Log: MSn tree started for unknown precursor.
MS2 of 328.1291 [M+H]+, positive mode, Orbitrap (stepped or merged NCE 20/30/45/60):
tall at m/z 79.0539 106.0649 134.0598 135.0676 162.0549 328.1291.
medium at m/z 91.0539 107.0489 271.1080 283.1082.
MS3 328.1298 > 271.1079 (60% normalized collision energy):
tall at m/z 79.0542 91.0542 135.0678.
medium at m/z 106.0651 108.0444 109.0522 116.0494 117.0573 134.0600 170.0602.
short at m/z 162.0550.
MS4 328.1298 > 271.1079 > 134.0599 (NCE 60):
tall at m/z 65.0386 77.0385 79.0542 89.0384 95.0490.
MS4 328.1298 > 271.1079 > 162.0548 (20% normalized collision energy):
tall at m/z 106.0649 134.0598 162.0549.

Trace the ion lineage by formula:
C17H18N3O4+ -(C2H3NO)-> C15H15N2O3+ -(C7H7NO2)-> C8H8NO+
C17H18N3O4+ -(C2H3NO)-> C15H15N2O3+ -(C6H7NO)-> C9H8NO2+
- Formula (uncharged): C17H17N3O4
- Identify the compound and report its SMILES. NC(=O)COc1ccc(NC(=O)c2cc(C3CC3)[nH]c(=O)c2)cc1
